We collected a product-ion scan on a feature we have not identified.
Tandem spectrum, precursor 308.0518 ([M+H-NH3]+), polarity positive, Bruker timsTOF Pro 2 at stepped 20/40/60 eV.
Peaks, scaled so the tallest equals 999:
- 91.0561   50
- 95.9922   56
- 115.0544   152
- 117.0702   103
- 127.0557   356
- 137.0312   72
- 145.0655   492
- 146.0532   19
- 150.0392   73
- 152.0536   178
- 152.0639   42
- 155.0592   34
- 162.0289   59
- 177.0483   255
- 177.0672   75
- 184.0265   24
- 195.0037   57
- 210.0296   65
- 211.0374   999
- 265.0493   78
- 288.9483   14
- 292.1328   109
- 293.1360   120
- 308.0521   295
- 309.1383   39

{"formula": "C13H16N4O2S2", "name": "[3-({2,5,6-trimethylthieno[2,3-d]pyrimidin-4-yl}sulfanyl)propanoyl]urea", "smiles": "Cc1nc(SCCC(=O)NC(N)=O)c2c(C)c(C)sc2n1"}
